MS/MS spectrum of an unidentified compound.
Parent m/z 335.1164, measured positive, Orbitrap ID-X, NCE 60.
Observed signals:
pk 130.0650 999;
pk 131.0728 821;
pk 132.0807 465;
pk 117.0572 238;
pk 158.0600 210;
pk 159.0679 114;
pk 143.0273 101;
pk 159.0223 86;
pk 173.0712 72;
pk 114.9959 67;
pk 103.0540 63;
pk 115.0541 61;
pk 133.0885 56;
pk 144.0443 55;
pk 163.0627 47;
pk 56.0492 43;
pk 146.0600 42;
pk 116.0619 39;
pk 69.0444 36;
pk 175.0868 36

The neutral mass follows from [M+H]+ as 335.1164 - 1.0073 = 334.1091 Da.
38 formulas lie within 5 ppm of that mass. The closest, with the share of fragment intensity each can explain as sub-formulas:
C9H19N8O2PS +0.6 ppm, 100%
C15H18N4O3S -2.5 ppm, 98%
C13H17F3N4OS +4.8 ppm, 94%
Fragment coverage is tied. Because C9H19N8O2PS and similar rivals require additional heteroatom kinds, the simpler C15H18N4O3S is chosen (-2.5 ppm; RDBE 9).
Annotated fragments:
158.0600 C10H8NO+, loss of C5H11N3O2S
132.0807 C9H10N+, loss of C6H9N3O3S
131.0728 C9H9N+, loss of C6H10N3O3S
130.0650 C9H8N+, loss of C6H11N3O3S
117.0572 C8H7N+, loss of C7H12N3O3S
Parts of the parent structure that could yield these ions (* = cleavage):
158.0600 *C(=O)c1cccc2c1CCCN2*
132.0807 *c1cccc2c1CCCN2*
131.0728 *c1cccc2c1CCCN2*
130.0650 *c1cccc2c1CCCN2*
Correct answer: CCn1cc(S(=O)(=O)N2CCCc3c(C(N)=O)cccc32)cn1 with formula C15H18N4O3S
